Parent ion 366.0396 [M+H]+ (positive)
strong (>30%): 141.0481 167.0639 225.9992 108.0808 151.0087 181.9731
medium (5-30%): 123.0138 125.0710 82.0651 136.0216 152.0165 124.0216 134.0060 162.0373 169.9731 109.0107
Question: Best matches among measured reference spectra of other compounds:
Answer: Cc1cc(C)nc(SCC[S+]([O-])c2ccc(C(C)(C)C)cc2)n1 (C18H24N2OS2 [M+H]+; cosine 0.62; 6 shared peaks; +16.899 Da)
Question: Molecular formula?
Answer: C15H15N3O2S3
Question: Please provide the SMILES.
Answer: Cc1cc(C)nc(SCCS(=O)(=O)c2nc3ccccc3s2)n1
Question: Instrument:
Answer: Orbitrap ID-X
Question: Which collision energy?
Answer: 60% (normalized)
